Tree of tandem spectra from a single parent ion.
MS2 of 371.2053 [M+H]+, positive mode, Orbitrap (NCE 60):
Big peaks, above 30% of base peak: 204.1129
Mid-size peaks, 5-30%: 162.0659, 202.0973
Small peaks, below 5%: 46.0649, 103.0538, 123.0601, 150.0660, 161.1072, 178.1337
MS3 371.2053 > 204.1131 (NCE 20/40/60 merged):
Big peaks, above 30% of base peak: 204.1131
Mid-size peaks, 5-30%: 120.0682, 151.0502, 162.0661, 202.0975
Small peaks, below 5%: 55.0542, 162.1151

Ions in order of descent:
C18H26F3N4O+ -(C7H12F3N)-> C11H14N3O+
Question: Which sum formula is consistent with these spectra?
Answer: C18H25F3N4O
Question: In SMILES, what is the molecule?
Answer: O=C(NCc1ccnc(N2CCCC2)c1)NC1CCC(C(F)(F)F)CC1
Question: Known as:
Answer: 1-{[2-(pyrrolidin-1-yl)pyridin-4-yl]methyl}-3-[4-(trifluoromethyl)cyclohexyl]urea
